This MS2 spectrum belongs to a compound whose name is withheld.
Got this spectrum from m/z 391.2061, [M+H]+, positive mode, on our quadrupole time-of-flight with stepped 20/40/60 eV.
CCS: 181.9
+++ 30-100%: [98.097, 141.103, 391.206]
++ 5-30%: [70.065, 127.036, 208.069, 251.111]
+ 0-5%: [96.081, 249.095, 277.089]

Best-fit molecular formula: C19H24F2N6O
Assigned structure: CN1CCCC1CNC(=O)N1CCn2c(Cc3cccc(F)c3F)nnc2C1
